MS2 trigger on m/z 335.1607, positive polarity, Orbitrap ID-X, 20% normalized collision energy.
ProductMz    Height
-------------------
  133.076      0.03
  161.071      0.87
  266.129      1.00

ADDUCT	[M+H]+
FORMULA	C18H18N6O
FRAGMENTS	266.129 C16H16N3O+; 161.071 C9H9N2O+; 133.076 C8H9N2+
GROUPS	amide, benzene ring, pyrimidine
SMILES	Cc1ncc(C(=O)Nc2ccc(Cn3cncn3)cc2)c(C2CC2)n1
